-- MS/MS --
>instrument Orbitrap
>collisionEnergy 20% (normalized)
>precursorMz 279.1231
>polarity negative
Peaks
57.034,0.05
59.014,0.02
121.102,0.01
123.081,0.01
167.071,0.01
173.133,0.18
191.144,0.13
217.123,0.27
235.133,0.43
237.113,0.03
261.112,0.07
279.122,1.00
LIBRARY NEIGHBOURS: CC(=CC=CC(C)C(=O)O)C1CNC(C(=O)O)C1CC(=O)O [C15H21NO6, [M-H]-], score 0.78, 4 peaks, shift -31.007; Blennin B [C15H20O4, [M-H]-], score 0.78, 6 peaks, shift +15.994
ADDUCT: [M-H]-
NEUTRAL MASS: 280.1311
CANDIDATE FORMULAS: C9H21N4O4P (+1.2 ppm), C9H13FN10 (-1.8 ppm), C15H20O5 (-2.5 ppm); 9 CHNOPSFCl formulas within 5 ppm
FORMULA: C15H20O5
FRAGMENTS: 235.133 C14H19O3-, 217.123 C14H17O2-, 173.133 C13H17-
NEUTRAL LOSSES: CO2 (carbon dioxide) to 235.133
CLASS: Terpene lactones
SMILES: C=C1C(=O)OC2C1CCC(C)C1(CCC(=O)O1)C2(C)O
MAIN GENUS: Ambrosia
